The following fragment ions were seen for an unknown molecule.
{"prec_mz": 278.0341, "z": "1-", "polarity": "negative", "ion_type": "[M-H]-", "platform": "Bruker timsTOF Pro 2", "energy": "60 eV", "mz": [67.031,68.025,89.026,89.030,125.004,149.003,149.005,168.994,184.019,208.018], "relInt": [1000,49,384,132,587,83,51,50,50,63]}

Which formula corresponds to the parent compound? C12H10ClN3O3. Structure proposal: COC(=O)c1cc(Cl)cc(NC(=O)c2cc[nH]n2)c1.
